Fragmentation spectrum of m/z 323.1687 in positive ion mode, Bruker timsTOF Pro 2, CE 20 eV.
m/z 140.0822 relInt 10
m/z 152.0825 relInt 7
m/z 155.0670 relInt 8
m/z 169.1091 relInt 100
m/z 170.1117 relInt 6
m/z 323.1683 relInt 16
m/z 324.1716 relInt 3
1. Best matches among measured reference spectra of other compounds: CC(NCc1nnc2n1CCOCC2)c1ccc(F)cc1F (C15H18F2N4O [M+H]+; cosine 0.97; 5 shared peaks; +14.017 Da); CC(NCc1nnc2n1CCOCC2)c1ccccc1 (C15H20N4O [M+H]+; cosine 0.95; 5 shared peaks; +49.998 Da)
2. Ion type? [M+H]+
3. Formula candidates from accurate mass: C11H18N10O2 (0.0 ppm), C16H20F2N4O (+2.8 ppm), C16H23FN4S (-4.1 ppm); 29 CHNOPSFCl formulas within 10 ppm
4. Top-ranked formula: C16H20F2N4O
5. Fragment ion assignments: 169.1091 C7H13N4O+, 155.0670 C9H9F2+, 140.0822 C6H10N3O+
6. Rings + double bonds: 8
7. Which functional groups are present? secondary amine, benzene ring, aryl fluoride
8. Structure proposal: CC(C)(NCc1nnc2n1CCOCC2)c1ccc(F)c(F)c1
9. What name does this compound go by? [2-(3,4-difluorophenyl)propan-2-yl]({5H,6H,8H,9H-[1,2,4]triazolo[4,3-d][1,4]oxazepin-3-yl}methyl)amine
